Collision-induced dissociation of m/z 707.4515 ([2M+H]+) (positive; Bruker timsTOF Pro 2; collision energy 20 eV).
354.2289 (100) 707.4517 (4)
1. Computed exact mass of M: 353.2216
2. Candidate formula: C20H27N5O
3. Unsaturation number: 10
